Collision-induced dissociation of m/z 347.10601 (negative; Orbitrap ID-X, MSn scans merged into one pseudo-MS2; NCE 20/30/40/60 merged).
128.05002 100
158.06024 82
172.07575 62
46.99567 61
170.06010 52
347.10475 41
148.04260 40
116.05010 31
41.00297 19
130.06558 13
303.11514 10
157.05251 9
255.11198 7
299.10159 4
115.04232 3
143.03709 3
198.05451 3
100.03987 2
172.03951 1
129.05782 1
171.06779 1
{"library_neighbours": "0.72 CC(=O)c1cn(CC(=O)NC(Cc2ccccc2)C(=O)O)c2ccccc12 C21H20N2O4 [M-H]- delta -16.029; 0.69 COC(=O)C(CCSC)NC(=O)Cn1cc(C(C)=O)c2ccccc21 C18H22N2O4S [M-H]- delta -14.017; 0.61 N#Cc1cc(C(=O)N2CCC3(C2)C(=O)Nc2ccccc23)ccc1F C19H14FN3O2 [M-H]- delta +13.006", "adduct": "[M-H]-", "neutral_mass": "348.1144", "formula": "C17H20N2O4S", "fragments": "172.07575 C11H10NO-; 170.06010 C11H8NO-; 158.06024 C10H8NO-; 128.05002 C9H6N-; 46.99567 CH3S-", "class": "Organic acids and derivatives > Carboxylic acids and derivatives > Amino acids, peptides, and analogues", "groups": "carboxylic acid; amide; ketone; thioether; benzene ring; indole", "smiles": "CSCCC(NC(=O)Cn1cc(C(C)=O)c2ccccc21)C(=O)O", "name": "EiM08-11071"}
